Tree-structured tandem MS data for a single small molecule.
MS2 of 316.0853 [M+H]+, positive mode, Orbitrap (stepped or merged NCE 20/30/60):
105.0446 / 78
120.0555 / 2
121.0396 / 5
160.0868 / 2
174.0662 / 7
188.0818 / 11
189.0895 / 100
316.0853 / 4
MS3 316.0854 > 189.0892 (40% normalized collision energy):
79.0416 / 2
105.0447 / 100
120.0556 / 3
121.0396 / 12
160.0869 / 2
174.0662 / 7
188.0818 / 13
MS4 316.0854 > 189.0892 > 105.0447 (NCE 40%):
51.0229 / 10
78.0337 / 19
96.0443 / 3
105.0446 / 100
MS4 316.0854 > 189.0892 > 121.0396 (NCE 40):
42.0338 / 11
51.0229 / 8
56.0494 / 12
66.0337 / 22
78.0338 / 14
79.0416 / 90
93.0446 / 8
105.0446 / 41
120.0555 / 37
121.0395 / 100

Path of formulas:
C16H15ClN3O2+ -(C6H4ClO)-> C10H11N3O+
Based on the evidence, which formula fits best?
C16H14ClN3O2
Please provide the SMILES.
CC(C)(Oc1ccc(Cl)cc1)c1nc(-c2ccncc2)no1
